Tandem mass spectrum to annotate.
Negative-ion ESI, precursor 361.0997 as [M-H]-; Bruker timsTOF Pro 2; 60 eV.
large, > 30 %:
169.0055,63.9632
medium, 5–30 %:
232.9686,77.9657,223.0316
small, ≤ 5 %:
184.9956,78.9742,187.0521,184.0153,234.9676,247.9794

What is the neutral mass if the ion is [M-H]-? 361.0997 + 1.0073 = 362.1070 Da.
Candidates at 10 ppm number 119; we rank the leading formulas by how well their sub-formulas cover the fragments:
C15H23ClN2O4S +0.7 ppm, 97%
C12H25F2N2O2PS2 +1.8 ppm, 97%
C14H23N2O5PS +1.2 ppm, 94%
C13H19FN4O5S +2.6 ppm, 92%
C10H24Cl2N6O2S +3.1 ppm, 91%
Coverage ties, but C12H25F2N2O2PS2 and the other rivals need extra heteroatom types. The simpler C15H23ClN2O4S is right (+0.7 ppm; RDBE 5).
How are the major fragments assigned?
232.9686 C8H6ClO4S-, loss of C7H16N2
169.0055 C8H6ClO2-, loss of C7H16N2O2S
78.9742 HNO2S-, loss of C15H21ClNO2
77.9657 NO2S-, loss of C15H22ClNO2
63.9632 O2S-, loss of C15H22ClN2O2
Putative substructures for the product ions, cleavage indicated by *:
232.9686 *S(=O)(=O)c1cc(Cl)cc(C(=O)OC)c1
169.0055 *c1cc(Cl)cc(C(=O)OC)c1
78.9742 *NS(*)(=O)=O
77.9657 *NS(*)(=O)=O
Answer: methyl 3-[(1-amino-2,4-dimethylpentan-2-yl)sulfamoyl]-5-chlorobenzoate; C15H23ClN2O4S; COC(=O)c1cc(Cl)cc(S(=O)(=O)NC(C)(CN)CC(C)C)c1
